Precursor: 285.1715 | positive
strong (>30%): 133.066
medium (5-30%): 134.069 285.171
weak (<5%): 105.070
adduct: [M+H]+
neutral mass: 284.1637
candidate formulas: C16H20N4O (+1.8 ppm), C13H21FN4O2 (-2.2 ppm), C13H26F2O2S (+7.3 ppm); 16 CHNOPSFCl formulas within 10 ppm
formula: C16H20N4O
fragments: 133.066 C9H9O+, 105.070 C8H9+
rdbe: 9
smiles: Cc1ccc(C(=O)N2CCCCC2c2nc[nH]n2)c(C)c1
instrument: Bruker timsTOF Pro 2
collision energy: 20 eV
ccs: 165.4
